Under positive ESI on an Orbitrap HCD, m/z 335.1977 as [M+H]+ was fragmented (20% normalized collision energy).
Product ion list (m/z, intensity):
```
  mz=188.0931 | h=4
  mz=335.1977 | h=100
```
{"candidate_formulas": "C19H22N6 (-0.5 ppm), C16H31O5P (-1.5 ppm), C17H31ClO4 (-2.0 ppm), C18H32ClFS (+2.1 ppm), C18H26F4O (-4.7 ppm); 14 CHNOPSFCl formulas within 5 ppm", "formula": "C19H22N6", "rdbe": "12", "smiles": "Cc1ccnc(CN2CCC(c3nc(-c4ccccc4)n[nH]3)CC2)n1"}
